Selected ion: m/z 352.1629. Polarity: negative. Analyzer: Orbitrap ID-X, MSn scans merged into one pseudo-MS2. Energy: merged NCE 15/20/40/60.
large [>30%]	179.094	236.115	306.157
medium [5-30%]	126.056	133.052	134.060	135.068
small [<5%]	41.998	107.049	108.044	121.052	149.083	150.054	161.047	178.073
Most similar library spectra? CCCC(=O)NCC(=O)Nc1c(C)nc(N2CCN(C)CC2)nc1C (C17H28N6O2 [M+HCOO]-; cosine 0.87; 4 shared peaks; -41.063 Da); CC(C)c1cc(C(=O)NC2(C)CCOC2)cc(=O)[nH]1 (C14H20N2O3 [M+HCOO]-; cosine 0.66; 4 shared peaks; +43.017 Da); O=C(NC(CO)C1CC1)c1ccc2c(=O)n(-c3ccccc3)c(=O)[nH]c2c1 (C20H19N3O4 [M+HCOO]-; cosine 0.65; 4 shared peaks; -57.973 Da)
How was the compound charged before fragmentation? [M+HCOO]-
Candidate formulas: C14H21N5O3 (+0.8 ppm), C12H23F2N5S (+1.5 ppm), C9H22ClN9O (+3.6 ppm), C12H26N3O4P (-4.5 ppm); 6 CHNOPSFCl formulas within 5 ppm
Neutral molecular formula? C14H21N5O3
What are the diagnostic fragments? 41.998 = cyanate
Candidate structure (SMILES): N(CC(=O)Nc1cnc(N2CCOCC2)nc1)C(=O)CCC
